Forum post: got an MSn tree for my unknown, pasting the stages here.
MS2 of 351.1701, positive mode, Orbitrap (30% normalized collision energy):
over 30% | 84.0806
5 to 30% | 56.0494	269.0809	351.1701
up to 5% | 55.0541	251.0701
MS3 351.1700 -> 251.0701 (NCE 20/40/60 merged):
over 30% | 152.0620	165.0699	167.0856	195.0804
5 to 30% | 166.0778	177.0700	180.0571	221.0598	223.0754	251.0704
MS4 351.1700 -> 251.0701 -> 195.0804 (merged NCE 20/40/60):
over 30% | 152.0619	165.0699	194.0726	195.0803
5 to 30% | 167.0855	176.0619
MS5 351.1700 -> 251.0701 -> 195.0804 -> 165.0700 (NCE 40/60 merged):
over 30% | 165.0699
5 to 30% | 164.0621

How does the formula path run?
C21H23N2O3+ -(C5H12N2)-> C16H11O3+ -(C2O2)-> C14H11O+ -(CH2O)-> C13H9+
Question: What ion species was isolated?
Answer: [M+H]+
Question: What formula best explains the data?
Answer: C21H22N2O3
Question: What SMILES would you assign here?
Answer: C(=O)(NC1CCNCC1)c1cc2cccc(-c3ccccc3OC)c2o1
